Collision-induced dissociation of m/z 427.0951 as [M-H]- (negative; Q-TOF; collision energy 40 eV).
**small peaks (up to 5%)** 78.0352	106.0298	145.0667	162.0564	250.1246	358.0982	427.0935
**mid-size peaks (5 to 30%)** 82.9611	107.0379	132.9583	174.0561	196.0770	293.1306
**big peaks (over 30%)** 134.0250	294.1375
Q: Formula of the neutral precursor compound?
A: C19H19F3N2O4S
Q: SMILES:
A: S(=O)(=O)(c1ccccc1N1CCC(C(=O)Nc2ccc(O)cc2)CC1)C(F)(F)F
Q: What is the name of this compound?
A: N-(4-hydroxyphenyl)-1-(2-trifluoromethanesulfonylphenyl)piperidine-4-carboxamide
